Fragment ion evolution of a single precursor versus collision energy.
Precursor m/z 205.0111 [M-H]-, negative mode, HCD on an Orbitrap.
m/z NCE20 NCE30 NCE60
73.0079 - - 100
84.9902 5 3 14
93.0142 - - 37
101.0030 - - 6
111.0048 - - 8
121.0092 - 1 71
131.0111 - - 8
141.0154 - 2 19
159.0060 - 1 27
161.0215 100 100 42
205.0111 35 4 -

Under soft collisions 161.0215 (C7H4F3O-) leads; under hard collisions 73.0079 (C6H-) leads.
Fragments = 161.0215 C7H4F3O-; 159.0060 C7H2F3O-; 141.0154 C7H3F2O-; 121.0092 C7H2FO-; 73.0079 C6H-
Formula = C8H5F3O3
Smiles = O=C(O)c1cc(O)cc(C(F)(F)F)c1
